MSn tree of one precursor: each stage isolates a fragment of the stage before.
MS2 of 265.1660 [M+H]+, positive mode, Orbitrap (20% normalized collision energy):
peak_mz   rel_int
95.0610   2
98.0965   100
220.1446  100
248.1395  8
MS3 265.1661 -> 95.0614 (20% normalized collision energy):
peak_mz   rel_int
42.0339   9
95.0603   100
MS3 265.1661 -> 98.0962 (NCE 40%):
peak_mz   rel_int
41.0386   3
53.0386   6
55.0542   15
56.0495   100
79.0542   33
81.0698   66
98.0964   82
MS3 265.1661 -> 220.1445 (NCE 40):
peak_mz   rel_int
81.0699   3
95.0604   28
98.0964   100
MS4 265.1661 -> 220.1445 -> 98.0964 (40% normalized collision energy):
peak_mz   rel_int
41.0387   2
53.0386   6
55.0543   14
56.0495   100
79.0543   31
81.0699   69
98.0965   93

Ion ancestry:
C13H21N4O2+ -(C7H9N3O2)-> C6H12N+
C13H21N4O2+ -(CH3NO)-> C12H18N3O+ -(C6H6N2O)-> C6H12N+
Question: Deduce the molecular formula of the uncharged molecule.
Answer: C13H20N4O2
Question: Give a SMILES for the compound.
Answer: Cn1cc(CC(=O)NC2(C(N)=O)CCCCC2)cn1
